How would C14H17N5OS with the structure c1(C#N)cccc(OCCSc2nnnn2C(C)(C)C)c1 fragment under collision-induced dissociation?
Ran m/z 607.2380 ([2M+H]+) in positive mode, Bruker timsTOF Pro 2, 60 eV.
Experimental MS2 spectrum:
| m/e | height | Ion |
| --- | --- | --- |
| 86.006 | 3 |  |
| 101.017 | 2 |  |
| 118.065 | 5 | C8H8N+ |
| 129.023 | 100 | C3H5N4S+ |
| 146.061 | 21 | C9H8NO+ |
| 178.031 | 5 | C9H8NOS+ |
| 205.044 | 13 |  |
| 248.061 | 11 | C10H10N5OS+ |
Ion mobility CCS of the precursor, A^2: 236.8
